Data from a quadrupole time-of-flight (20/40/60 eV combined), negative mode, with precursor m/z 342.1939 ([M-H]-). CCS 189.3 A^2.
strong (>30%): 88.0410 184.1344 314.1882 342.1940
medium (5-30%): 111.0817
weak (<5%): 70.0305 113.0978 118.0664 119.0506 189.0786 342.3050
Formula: C18H25N5O2
Smiles: CC(OC1CCCCCC1)C(=O)NCc1ccc(-c2nnn[nH]2)cc1
